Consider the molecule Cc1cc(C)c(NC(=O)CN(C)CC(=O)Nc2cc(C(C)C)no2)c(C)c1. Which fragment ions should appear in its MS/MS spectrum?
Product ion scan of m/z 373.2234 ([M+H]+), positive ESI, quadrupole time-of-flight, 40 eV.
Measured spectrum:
(101.0712 4) = C4H9N2O+
(125.0349 4) = C5H5N2O2+
(139.0871 5) = C7H11N2O+
(148.1126 100) = C10H14N+
(161.0839 6)
(176.1076 6) = C11H14NO+
(210.1245 3) = C10H16N3O2+
(219.1497 48) = C13H19N2O+
CCS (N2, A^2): 200.4
